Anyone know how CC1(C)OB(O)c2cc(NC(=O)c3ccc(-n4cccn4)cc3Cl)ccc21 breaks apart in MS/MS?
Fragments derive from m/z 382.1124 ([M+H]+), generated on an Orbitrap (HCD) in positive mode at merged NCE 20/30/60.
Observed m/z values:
205.0167 100 C10H6ClN2O+
382.1140 12 C19H18BClN3O3+
338.1067 12 C19H17ClN3O+
135.0804 7 C9H11O+
324.0723 6 C16H12BClN3O2+
59.0489 5 C3H7O+
149.0150 3
179.0377 3 C9H8ClN2+
